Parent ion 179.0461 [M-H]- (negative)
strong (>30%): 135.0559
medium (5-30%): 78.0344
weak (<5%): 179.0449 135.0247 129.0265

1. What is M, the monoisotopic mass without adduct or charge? 180.0535
2. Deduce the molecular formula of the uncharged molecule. C8H8N2O3
3. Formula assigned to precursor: C8H7N2O3-
4. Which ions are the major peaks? 135.0559 C7H7N2O-; 78.0344 C5H4N-
5. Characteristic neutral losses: CO2 (carbon dioxide) to 135.0559
6. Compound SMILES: O=C(O)c1cccc(C(=O)NC)n1
7. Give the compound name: 6-(methylcarbamoyl)pyridine-2-carboxylic acid
8. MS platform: Orbitrap ID-X
9. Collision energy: NCE 20
